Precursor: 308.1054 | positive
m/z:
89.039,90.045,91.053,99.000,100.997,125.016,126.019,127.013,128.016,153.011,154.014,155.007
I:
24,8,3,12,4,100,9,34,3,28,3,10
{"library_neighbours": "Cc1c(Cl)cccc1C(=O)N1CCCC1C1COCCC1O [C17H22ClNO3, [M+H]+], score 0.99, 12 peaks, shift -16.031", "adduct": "[M+H]+", "candidate_formulas": "C16H18ClNO3 (+2.0 ppm), C12H19F2N3S2 (-2.4 ppm), C15H18NO4P (+2.5 ppm), C10H19ClN5O2P (+5.3 ppm), C10H20ClF2NO5 (-5.5 ppm); 46 CHNOPSFCl formulas within 10 ppm", "formula": "C16H18ClNO3", "fragments": "153.011 C8H6ClO+; 125.016 C7H6Cl+; 89.039 C7H5+", "diagnostic_ions": "125.016 = chlorobenzyl", "smiles": "N1(C(=O)c2ccc(Cl)cc2C)CCC2(CC1)CC2C(=O)O", "instrument": "Bruker timsTOF Pro 2", "collision_energy": "60 eV", "ccs": "172.3"}
